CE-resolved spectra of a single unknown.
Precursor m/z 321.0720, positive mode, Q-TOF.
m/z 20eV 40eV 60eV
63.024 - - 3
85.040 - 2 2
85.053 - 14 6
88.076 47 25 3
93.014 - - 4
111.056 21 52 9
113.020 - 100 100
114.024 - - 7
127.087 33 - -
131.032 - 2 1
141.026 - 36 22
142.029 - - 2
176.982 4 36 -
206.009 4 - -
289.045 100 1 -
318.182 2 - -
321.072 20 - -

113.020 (C6H3F2+) becomes the base peak at high energy, while 289.045 (C11H11F2N2O3S+) holds that role at low energy.
Q: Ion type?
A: [M+H]+
Q: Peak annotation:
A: 289.045 C11H11F2N2O3S+; 176.982 C6H3F2O2S+; 127.087 C6H11N2O+; 113.020 C6H3F2+; 111.056 C5H7N2O+; 88.076 C4H10NO+; 85.053 C4H7NO+
Q: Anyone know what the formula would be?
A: C12H14F2N2O4S
Q: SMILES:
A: COCCN1CN(S(=O)(=O)c2ccc(F)c(F)c2)CC1=O
